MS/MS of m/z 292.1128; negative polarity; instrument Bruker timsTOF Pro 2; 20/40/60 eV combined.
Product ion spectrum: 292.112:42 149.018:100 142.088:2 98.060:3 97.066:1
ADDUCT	[M-H]-
FORMULA	C14H19N3O2S
FRAGMENTS	149.018 C7H5N2S-, 98.060 C5H8NO-
SMILES	CC(C)C(CCO)NC(=O)c1sc2ncccc2c1N
